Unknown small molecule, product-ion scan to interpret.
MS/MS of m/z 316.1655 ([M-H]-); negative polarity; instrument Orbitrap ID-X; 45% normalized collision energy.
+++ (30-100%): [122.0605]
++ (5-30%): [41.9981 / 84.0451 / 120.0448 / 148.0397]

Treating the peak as [M-H]- leaves a neutral of 316.1655 + 1.0073 = 317.1728 Da.
Entry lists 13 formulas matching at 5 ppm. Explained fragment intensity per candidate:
C11H24N7O2P -0.4 ppm, 100%
C12H24ClN7O -1.0 ppm, 100%
C17H23N3O3 -3.7 ppm, 100%
Equal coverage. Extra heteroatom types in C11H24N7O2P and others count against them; C17H23N3O3 stands (-3.7 ppm, RDBE 8).
Explaining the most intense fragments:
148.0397 C8H6NO2-, loss of C9H16N2O
122.0605 C7H8NO-, loss of C10H14N2O2
120.0448 C7H6NO-, loss of C10H16N2O2
84.0451 C4H6NO-, loss of C13H16N2O2
41.9981 CNO-, loss of C16H22N2O2; cyanate
The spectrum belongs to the C17H23N3O3 compound O=C(NCc1cccc(O)c1)NC1CCN(C(=O)C2CC2)CC1.
